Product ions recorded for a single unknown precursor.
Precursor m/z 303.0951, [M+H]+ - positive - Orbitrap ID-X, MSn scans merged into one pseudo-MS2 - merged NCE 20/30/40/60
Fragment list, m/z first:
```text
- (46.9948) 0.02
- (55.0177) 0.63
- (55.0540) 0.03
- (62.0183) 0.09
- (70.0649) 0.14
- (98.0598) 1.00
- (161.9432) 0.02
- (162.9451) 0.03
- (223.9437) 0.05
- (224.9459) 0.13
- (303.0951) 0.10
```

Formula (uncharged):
C13H13F3N2O3
Structural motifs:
amide; lactam; benzene ring; aryl fluoride
Translate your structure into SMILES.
O=C1CCCC(C(=O)Nc2ccc(OC(F)F)c(F)c2)N1
